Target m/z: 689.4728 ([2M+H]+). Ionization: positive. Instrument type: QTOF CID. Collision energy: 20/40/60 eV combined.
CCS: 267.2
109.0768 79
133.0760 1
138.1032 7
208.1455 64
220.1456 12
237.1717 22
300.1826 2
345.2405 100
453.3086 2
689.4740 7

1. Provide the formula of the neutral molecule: C18H28N6O
2. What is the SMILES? CCN1C(=O)CCC(CNCc2c(C)n[nH]c2C)C1c1cnn(C)c1
